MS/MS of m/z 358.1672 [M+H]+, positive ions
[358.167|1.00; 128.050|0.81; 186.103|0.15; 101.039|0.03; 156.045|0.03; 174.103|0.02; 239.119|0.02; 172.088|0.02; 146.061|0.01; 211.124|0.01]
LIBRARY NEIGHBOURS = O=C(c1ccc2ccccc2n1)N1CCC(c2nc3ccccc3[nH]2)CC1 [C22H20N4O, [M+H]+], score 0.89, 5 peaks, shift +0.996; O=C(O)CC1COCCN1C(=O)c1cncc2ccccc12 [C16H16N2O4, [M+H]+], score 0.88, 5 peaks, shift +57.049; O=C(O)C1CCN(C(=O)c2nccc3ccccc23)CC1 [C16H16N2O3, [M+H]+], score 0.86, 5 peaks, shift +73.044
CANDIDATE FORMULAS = C11H28N5O4PS (-0.1 ppm), C20H24ClN3O (-2.4 ppm), C21H19N5O (+2.7 ppm), C12H26Cl2FN7 (-3.2 ppm), C12H25ClFN5O4 (+5.6 ppm); 49 CHNOPSFCl formulas within 10 ppm
FORMULA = C21H19N5O
FRAGMENTS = 186.103 C11H12N3+; 128.050 C9H6N+
GROUPS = amide, benzene ring, pyridine, piperidine
SMILES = c1cccc2nnc(C3CCCN(C(=O)c4ccc5ccccc5n4)C3)n12
INSTRUMENT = Bruker timsTOF Pro 2
COLLISION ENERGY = 20/40/60 eV combined
CCS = 182.0
